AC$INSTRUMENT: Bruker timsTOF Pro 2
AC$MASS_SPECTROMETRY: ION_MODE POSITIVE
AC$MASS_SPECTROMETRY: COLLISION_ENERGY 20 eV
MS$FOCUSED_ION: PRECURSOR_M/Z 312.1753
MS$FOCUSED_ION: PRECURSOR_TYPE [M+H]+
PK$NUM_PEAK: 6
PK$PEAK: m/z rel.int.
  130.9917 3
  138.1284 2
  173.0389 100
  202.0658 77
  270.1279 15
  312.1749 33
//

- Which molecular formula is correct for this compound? C15H25N3O2S
- What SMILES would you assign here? CC(C)n1cc(S(=O)(=O)N2CC=C(C(C)(C)C)CC2)cn1
